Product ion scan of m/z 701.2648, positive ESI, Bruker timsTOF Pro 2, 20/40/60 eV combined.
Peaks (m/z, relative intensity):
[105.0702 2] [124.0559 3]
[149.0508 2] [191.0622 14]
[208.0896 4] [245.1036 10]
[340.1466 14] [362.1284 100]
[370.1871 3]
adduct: [2M+Na]+
neutral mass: 339.1383
precursor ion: C38H36F2N6NaO4+
fragments: 124.0559 C7H7FN+
formula: C19H18FN3O2
rdbe: 12
groups: amide, benzene ring, aryl fluoride
smiles: Cc1nc(C(NC(=O)Cc2ccccc2C)c2ccccc2F)no1
